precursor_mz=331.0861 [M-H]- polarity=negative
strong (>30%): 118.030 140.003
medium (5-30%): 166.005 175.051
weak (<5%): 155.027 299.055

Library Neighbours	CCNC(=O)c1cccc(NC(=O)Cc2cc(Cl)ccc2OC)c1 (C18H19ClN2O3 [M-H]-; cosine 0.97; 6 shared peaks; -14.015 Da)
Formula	C17H17ClN2O3
Fragments	175.051 C9H7N2O2-; 140.003 C7H5ClO-; 118.030 C7H4NO-
Smiles	CNC(=O)c1cccc(NC(=O)Cc2cc(Cl)ccc2OC)c1
Instrument	Bruker timsTOF Pro 2
Collision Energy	40 eV
Ccs	182.3
